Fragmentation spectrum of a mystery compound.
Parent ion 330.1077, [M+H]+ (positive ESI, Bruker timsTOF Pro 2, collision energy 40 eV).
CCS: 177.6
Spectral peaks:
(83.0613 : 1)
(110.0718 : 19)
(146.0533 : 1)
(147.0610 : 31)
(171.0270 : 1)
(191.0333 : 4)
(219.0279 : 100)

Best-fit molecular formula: C17H16FN3OS
Groups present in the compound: amide, benzene ring, thiophene, pyrazole, aryl fluoride
Annotated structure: Cc1cc(C(=O)N(C)c2cnn(C)c2)sc1-c1ccc(F)cc1
Give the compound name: 5-(4-fluorophenyl)-N,4-dimethyl-N-(1-methyl-1H-pyrazol-4-yl)thiophene-2-carboxamide
